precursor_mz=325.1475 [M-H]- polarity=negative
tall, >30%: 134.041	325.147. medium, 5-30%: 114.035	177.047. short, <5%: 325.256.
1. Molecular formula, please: C18H19FN4O
2. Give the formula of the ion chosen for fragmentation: C18H18FN4O-
3. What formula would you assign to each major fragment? 177.047 C9H6FN2O-, 134.041 C8H5FN-, 114.035 C8H4N-
4. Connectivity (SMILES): CCn1ncc2c1CCCC2NC(=O)c1cc2cc(F)ccc2[nH]1
5. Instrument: Bruker timsTOF Pro 2
6. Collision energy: stepped 20/40/60 eV
7. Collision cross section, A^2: 187.3
